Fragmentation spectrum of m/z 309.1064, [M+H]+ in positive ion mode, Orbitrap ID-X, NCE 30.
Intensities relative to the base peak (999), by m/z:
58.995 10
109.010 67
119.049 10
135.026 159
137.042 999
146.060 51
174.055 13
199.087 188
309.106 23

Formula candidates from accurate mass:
C14H19ClF2O3 (+0.1 ppm), C18H16N2OS (+2.6 ppm), C23H13F (-3.3 ppm), C10H20F4N2S2 (-4.2 ppm); 28 CHNOPSFCl formulas within 5 ppm
Which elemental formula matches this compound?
C18H16N2OS
Main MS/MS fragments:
199.087 C12H11N2O+; 137.042 C8H9S+; 135.026 C8H7S+; 109.010 C6H5S+
Seeing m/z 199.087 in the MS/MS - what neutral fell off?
C6H6S
2D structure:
O=C(NCCSc1ccccc1)c1ccc2ccccc2n1
